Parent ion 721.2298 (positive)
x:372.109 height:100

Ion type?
[2M+Na]+
What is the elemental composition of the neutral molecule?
C17H20ClN3O3
Give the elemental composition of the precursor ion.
C34H40Cl2N6NaO6+
Instrument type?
Bruker timsTOF Pro 2
Energy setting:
20 eV
Collision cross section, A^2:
270.1
